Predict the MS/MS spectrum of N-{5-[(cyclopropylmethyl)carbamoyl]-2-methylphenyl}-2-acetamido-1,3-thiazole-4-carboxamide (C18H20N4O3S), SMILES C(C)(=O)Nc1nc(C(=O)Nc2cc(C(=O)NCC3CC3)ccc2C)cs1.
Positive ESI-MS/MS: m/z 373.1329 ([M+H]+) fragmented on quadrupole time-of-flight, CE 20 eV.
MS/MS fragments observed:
large (30-100%): 373.134 [C18H21N4O3S+], 302.060 [C14H12N3O3S+]
medium (5-30%): 260.050 [C12H10N3O2S+], 169.007 [C6H5N2O2S+]
small (0-5%): 331.123 [C16H19N4O2S+], 319.086 [C14H15N4O3S+], 187.123 [C12H15N2+], 134.060 [C8H8NO+], 126.997 [C4H3N2OS+]
Ion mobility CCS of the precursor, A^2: 198.8
